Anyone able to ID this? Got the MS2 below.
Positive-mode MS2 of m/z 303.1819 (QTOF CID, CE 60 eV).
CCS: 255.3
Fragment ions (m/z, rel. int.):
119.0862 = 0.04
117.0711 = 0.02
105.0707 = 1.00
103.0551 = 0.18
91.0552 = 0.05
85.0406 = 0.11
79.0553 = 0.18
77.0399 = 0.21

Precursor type [M+H]+; M(neutral) = 303.1819 - 1.0073 = 302.1746 Da.
For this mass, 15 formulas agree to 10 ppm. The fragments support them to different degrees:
C9H22N10S -1.1 ppm, 94%
C16H22N4O2 +1.2 ppm, 100%
C13H23FN4O3 -2.6 ppm, 89%
C9H19FN10O +6.3 ppm, 100%
C14H21F3N4 +9.2 ppm, 94%
Tied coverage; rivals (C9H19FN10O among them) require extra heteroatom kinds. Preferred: C16H22N4O2, +1.2 ppm, RDBE 8.
Working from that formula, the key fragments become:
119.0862 C9H11+, loss of C7H12N4O2
105.0707 C8H9+, loss of C8H14N4O2
103.0551 C8H7+, loss of C8H16N4O2
91.0552 C7H7+, loss of C9H16N4O2; benzyl/tropylium
85.0406 C3H5N2O+, loss of C13H18N2O
79.0553 C6H7+, loss of C10H16N4O2
77.0399 C6H5+, loss of C10H18N4O2; phenyl
Substructure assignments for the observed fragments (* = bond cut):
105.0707 *Cc1ccccc1C*
103.0551 *Cc1ccccc1C*
85.0406 *c1nc(C)no1
79.0553 *c1ccccc1*
The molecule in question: 3-[(3-methyl-1,2,4-oxadiazol-5-yl)methyl]-1-{[2-(2-methylpropyl)phenyl]methyl}urea (C16H22N4O2), SMILES Cc1noc(CNC(=O)NCc2ccccc2CC(C)C)n1.
